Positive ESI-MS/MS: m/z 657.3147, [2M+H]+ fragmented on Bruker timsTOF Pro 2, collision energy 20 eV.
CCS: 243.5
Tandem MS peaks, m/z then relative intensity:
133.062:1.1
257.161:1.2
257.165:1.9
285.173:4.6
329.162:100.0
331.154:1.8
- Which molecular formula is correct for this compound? C17H20N4O3
- Structure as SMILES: Cc1ccc(C(=O)N2CCCC(n3cc(C(=O)O)nn3)C2)cc1C
